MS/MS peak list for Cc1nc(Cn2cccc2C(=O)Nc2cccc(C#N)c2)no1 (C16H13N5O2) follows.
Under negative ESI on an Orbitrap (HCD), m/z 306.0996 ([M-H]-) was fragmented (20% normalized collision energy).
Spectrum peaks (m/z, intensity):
41.9980;735[CNO-]  66.0342;69[C4H4N-]  109.0398;91[C5H5N2O-]  117.0449;140[C7H5N2-]  121.0398;143[C6H5N2O-]  135.0189;999  172.0504;20[C9H6N3O-]  195.0549;29  210.0658;172[C12H8N3O-]  222.0657;318[C13H8N3O-]  306.0978;357[C16H12N5O2-]
